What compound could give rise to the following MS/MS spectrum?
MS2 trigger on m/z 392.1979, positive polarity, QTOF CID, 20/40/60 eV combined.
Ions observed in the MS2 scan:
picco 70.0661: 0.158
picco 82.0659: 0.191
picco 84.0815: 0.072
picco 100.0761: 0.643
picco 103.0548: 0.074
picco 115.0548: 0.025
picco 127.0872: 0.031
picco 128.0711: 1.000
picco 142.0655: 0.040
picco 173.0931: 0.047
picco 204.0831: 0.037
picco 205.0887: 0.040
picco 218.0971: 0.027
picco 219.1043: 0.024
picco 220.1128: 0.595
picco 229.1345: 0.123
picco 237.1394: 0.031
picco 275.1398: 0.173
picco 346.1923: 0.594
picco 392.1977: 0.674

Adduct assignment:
[M+H]+
What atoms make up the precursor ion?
C23H26N3O3+
Formula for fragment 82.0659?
C5H8N+
Fingerprint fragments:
70.0661 = pyrrolinium (proline/pyrrolidine immonium)
Which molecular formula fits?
C23H25N3O3
Note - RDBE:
13
Compound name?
1-({[2-(1H-indol-3-yl)-2-phenylethyl]carbamoyl}methyl)pyrrolidine-2-carboxylic acid
Canonical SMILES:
C1CCN(CC(=O)NCC(c2ccccc2)c2c[nH]c3ccccc23)C1C(=O)O
